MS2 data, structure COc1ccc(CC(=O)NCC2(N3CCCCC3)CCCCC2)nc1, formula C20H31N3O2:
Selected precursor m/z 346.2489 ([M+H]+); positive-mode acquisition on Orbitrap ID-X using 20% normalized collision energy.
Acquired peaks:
[86.0963,36]|[150.0551,5]|[167.0819,2]|[188.0817,6]|[261.1600,81]|[301.1555,12]|[346.2491,100]
